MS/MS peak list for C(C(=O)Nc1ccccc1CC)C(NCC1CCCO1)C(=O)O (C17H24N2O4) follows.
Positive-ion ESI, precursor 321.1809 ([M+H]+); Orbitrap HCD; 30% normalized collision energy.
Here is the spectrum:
strong (>30%): 112.0756 122.0963 158.0810 275.1756
medium (5-30%): 84.0806 85.0647 102.0912 114.0548 128.1069 130.0861 140.0705 154.0861 164.1070 172.0967 174.0914 321.1808
